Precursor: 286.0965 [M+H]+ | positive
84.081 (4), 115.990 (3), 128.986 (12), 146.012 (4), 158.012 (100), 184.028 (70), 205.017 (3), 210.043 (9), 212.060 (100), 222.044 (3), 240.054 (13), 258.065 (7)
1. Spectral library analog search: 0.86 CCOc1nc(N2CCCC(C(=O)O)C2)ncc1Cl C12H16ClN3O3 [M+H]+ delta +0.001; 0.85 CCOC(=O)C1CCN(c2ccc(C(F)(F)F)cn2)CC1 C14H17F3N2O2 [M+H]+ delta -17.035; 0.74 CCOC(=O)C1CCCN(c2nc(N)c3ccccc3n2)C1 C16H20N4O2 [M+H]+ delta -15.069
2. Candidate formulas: C8H17FN3O5P (+0.8 ppm), C13H11F4N3 (+1.1 ppm), C9H19NO7S (+3.5 ppm), C12H16ClN3O3 (+4.2 ppm); 30 CHNOPSFCl formulas within 10 ppm
3. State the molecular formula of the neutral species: C12H16ClN3O3
4. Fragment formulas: 240.054 C10H11ClN3O2+, 212.060 C9H11ClN3O+, 184.028 C7H7ClN3O+, 158.012 C5H5ClN3O+, 128.986 C4H2ClN2O+
5. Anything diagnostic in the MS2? 84.081 = tetrahydropyridinium (piperidine type)
6. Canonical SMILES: CCOc1nc(N2CCC(C(=O)O)CC2)ncc1Cl
7. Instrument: Bruker timsTOF Pro 2
8. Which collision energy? 40 eV
9. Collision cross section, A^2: 164.9
